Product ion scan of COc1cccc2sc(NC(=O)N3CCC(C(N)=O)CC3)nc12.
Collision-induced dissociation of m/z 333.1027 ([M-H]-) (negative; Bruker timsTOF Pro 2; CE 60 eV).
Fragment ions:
strong (>30%): 127.088 162.997 164.005 190.992
medium (5-30%): 135.002 135.986 138.001 139.010
CCS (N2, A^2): 183.5
